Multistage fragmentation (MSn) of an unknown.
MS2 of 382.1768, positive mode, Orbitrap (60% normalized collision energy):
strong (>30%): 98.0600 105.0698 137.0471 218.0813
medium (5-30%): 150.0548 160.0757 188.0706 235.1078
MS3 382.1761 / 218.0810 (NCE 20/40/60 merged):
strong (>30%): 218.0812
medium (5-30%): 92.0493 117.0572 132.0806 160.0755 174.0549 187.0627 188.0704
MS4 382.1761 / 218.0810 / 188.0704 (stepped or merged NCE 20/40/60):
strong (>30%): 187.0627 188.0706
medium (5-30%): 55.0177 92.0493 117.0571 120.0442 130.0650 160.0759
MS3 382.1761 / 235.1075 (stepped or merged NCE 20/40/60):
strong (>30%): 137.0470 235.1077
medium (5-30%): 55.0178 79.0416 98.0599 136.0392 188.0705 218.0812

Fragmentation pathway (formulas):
C21H24N3O4+, minus C9H12N2O gives C12H12NO3+, minus CH2O gives C11H10NO2+
C21H24N3O4+, minus C9H9NO gives C12H15N2O3+
Adduct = [M+H]+
Formula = C21H23N3O4
Smiles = O=C(NCCc1ccccc1)NCC1CC(=O)N(c2ccc3c(c2)OCO3)C1
